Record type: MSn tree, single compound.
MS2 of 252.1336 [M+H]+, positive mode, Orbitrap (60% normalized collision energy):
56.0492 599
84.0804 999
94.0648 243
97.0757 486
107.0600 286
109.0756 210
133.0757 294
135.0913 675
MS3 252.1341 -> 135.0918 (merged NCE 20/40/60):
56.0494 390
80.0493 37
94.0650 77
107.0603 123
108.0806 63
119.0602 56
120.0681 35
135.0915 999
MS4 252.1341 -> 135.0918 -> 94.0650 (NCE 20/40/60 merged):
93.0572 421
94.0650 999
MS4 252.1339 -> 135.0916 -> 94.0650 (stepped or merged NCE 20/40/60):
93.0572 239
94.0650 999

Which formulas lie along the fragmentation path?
C12H18N3O3+ -(C4H7NO3)-> C8H11N2+ -(C2H3N)-> C6H8N+
C12H18N3O3+ -(C4H7NO3)-> C8H11N2+ -(C2H3N)-> C6H8N+
- Formula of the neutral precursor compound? C12H17N3O3
- What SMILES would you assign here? CCN1C(=O)CC(C(=O)O)C1c1cnn(C)c1C
